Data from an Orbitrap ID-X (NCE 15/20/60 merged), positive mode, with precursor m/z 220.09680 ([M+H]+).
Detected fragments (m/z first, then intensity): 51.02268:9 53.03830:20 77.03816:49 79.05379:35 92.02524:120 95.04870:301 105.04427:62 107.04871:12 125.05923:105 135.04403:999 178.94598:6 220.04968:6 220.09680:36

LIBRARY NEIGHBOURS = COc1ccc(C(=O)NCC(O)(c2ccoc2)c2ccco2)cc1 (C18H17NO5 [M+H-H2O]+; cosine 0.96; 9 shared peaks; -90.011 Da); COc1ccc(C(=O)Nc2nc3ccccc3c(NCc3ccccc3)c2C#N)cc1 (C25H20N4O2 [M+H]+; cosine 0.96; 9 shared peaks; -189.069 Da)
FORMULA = C12H13NO3
FRAGMENTS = 135.04403 C8H7O2+, 95.04870 C6H7O+, 92.02524 C6H4O+, 79.05379 C6H7+, 77.03816 C6H5+
DIAGNOSTIC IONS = 135.04403 = methylenedioxybenzyl or methoxybenzoyl, 77.03816 = phenyl
NAME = aniracetam
SMILES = COc1ccc(C(=O)N2CCCC2=O)cc1
